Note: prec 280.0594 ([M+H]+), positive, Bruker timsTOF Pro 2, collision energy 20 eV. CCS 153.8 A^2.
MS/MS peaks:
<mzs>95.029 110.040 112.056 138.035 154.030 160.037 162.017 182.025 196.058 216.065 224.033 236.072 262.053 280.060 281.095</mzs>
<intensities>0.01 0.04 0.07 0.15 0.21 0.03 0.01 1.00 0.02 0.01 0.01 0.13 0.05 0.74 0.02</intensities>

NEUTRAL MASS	279.0519
PRECURSOR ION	C11H10F4NO3+
FRAGMENTS	262.053 C11H8F4NO2+; 236.072 C10H10F4NO+; 182.025 C8H5FNO3+; 154.030 C7H5FNO2+; 138.035 C7H5FNO+
NEUTRAL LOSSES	H2O (water) to 262.053, CO2 (carbon dioxide) to 236.072
FORMULA	C11H9F4NO3
GROUPS	carboxylic acid; amide; benzene ring; trifluoromethyl; aryl fluoride
NAME	3-fluoro-4-(3,3,3-trifluoro-2-methylpropanamido)benzoic acid
SMILES	CC(C(=O)Nc1ccc(C(=O)O)cc1F)C(F)(F)F
